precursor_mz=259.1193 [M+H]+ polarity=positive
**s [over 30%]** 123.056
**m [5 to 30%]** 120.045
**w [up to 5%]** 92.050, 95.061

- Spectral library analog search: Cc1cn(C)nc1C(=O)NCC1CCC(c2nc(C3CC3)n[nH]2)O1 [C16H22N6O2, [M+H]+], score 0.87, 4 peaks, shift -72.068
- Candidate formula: C13H14N4O2
- Fragment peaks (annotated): 123.056 C6H7N2O+, 120.045 C7H6NO+, 92.050 C6H6N+
- What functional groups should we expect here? amide; benzene ring; pyrazole
- SMILES: Cc1[nH]nc(C(=O)Nc2ccc(C(N)=O)cc2)c1C
- MS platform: Bruker timsTOF Pro 2
- CE: 40 eV
- Collision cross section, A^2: 164.5
